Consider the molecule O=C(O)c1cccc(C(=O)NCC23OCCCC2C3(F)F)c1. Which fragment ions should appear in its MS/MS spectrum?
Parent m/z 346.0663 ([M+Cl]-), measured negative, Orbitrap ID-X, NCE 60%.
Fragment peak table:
120.0449 999 C7H6NO-
41.9981 725 CNO-
169.0653 218
198.0554 149 C12H8NO2-
196.0761 85 C13H10NO-
93.0340 79 C6H5O-
260.0920 54 C14H14NO4-
170.0606 51 C11H8NO-
102.0344 50 C7H4N-
65.0391 40 C5H5-
144.0449 36 C9H6NO-
143.0498 36
141.0704 34
148.0396 31 C8H6NO2-
185.0473 25 C11H7NO2-
92.0500 24 C6H6N-
156.0450 21 C10H6NO-
